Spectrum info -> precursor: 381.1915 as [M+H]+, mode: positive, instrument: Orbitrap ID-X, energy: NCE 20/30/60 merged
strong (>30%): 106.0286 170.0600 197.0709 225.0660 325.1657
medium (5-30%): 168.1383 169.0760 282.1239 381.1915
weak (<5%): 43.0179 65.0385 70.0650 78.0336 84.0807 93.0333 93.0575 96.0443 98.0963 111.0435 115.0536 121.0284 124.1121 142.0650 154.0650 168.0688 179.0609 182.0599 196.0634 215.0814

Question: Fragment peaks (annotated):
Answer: 325.1657 C18H21N4O2+, 282.1239 C16H16N3O2+, 225.0660 C13H9N2O2+, 197.0709 C12H9N2O+, 170.0600 C11H8NO+, 169.0760 C11H9N2+, 106.0286 C6H4NO+, 65.0385 C5H5+
Question: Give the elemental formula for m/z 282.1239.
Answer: C16H16N3O2+
Question: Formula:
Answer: C21H24N4O3
Question: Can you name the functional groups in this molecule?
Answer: amide; benzene ring; pyridine
Question: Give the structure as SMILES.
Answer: CCC(=O)N1CCCN(C(=O)c2cccc(NC(=O)c3cccnc3)c2)CC1
Question: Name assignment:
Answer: N-[3-(4-propanoyl-1,4-diazepane-1-carbonyl)phenyl]pyridine-3-carboxamide
